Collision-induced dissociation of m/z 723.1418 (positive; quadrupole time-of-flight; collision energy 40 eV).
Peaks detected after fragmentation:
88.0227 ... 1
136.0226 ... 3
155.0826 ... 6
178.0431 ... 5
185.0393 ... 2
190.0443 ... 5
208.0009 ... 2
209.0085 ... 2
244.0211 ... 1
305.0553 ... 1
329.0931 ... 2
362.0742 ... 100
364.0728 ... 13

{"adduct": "[2M+H]+", "formula": "C15H15N5O2S2", "precursor_ion": "C30H31N10O4S4+", "smiles": "c1cccc(Nc2nnc(SCc3cc(=O)n(C)c(=O)n3C)s2)c1"}
